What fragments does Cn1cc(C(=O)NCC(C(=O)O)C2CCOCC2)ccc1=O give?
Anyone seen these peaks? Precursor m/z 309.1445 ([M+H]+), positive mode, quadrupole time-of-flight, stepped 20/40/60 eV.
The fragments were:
mass:
80.050,95.013,95.050,108.045,109.053,136.040,138.056,150.043,154.050,165.066,291.135,309.145
Intensity:
51,71,40,132,229,999,56,83,65,497,35,871
annotation:
C5H6N+,C5H3O2+,C6H7O+,C6H6NO+,C6H7NO+,C7H6NO2+,C7H8NO2+,C7H6N2O2+,C7H8NO3+,C8H9N2O2+,C15H19N2O4+,C15H21N2O5+
Collision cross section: 180.3
